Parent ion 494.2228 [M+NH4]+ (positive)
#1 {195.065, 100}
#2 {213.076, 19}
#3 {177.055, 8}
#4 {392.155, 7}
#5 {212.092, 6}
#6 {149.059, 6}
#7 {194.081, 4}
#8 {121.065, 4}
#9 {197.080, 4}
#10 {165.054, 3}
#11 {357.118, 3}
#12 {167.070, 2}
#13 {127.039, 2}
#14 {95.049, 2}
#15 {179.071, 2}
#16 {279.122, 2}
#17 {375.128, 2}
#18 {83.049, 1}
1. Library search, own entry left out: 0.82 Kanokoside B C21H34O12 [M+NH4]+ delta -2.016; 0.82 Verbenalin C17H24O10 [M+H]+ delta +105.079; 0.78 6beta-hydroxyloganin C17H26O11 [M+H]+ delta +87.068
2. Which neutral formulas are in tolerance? C21H32O12 (-0.8 ppm), C24H30F5O2P (-2.9 ppm), C29H24F4N2 (+3.0 ppm), C20H30F2N4O5S (-3.2 ppm), C13H30FN8O8P (-3.9 ppm); 135 CHNOPSFCl formulas within 5 ppm
3. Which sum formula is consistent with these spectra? C21H32O12
4. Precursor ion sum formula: C21H36NO12+
5. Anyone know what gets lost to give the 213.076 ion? C11H23NO7
6. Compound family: Organic oxygen compounds > Organooxygen compounds > Carbohydrates and carbohydrate conjugates
7. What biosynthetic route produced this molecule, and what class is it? Terpenoids > Monoterpenoids
8. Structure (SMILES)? CC(C)CC(=O)OC1OC=C(COC2OC(CO)C(O)C(O)C2O)C2C3OC3C(O)(CO)C12
9. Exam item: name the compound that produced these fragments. Kanokoside A
10. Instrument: Orbitrap ID-X
11. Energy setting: NCE 15
